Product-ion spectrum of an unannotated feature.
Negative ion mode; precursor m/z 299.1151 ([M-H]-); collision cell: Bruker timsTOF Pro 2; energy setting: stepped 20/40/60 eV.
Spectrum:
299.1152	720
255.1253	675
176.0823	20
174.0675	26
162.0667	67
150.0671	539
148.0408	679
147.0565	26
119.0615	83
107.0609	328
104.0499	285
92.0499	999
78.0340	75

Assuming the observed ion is [M-H]-, M is 299.1151 + 1.0073 = 300.1224 Da.
36 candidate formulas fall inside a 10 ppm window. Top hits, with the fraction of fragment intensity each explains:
C15H16N4O3 +0.5 ppm, 100%
C12H17FN4O4 -3.4 ppm, 100%
C9H17N8O2P +3.9 ppm, 100%
C13H21N2O4P -5.1 ppm, 100%
Candidate C15H16N4O3 preferred (+0.5 ppm, RDBE 10); candidates such as C12H17FN4O4 achieve the same coverage only with more heteroatom kinds.
Assign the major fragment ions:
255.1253 C14H15N4O-, loss of carbon dioxide (CO2)
150.0671 C7H8N3O-, loss of C8H7NO2
148.0408 C8H6NO2-, loss of C7H9N3O
119.0615 C7H7N2-, loss of C8H8N2O3
107.0609 C6H7N2-, loss of C9H8N2O3
104.0499 C7H6N-, loss of C8H9N3O3
92.0499 C6H6N-, loss of C9H9N3O3
Fragment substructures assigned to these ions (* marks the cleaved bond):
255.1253 *C(Cc1ccncc1)NC(=O)c1cnc(C)nc1C
150.0671 *NC(=O)c1cnc(C)nc1C
148.0408 *C(Cc1ccncc1)C(=O)O
119.0615 *NC(*)Cc1ccncc1
Verdict: Cc1ncc(C(=O)NC(Cc2ccncc2)C(=O)O)c(C)n1 (formula C15H16N4O3).
